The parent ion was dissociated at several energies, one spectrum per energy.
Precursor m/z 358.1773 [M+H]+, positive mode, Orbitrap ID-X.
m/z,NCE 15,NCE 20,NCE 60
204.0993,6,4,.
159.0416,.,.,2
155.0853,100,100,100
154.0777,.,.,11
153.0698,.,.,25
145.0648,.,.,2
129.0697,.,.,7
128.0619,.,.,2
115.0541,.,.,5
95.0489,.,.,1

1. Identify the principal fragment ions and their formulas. 155.0853 C12H11+, 154.0777 C12H10+, 153.0698 C12H9+
2. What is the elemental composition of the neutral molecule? C22H22F3N
3. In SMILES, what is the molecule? c1(CCCNC(C)c2cccc3ccccc23)cccc(C(F)(F)F)c1
4. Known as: Cinacalcet
